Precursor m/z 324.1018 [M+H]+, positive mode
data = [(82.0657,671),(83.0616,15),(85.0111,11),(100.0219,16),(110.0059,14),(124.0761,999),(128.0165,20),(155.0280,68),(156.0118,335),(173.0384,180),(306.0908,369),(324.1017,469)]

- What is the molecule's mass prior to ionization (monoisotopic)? 323.0940
- Molecular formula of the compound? C14H17N3O4S
- What's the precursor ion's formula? C14H18N3O4S+
- So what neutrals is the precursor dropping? H2O (water) to 306.0908
- Connectivity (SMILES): Cc1nc(CNC(=O)C(C)c2c(C)noc2C)sc1C(=O)O
- Exam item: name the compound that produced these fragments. 2-{[2-(3,5-dimethyl-1,2-oxazol-4-yl)propanamido]methyl}-4-methyl-1,3-thiazole-5-carboxylic acid
- Which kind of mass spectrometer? Bruker timsTOF Pro 2
- CE: stepped 20/40/60 eV
- CCS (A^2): 177.3
